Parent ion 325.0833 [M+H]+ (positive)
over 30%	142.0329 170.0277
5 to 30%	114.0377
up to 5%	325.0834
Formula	C12H15F3N2O3S
Precursor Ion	C12H16F3N2O3S+
Smiles	Cc1sc(=O)n(CC(=O)N2CCC(O)(C(F)(F)F)C2)c1C
Instrument	Bruker timsTOF Pro 2
Collision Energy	20 eV
Ccs	166.1
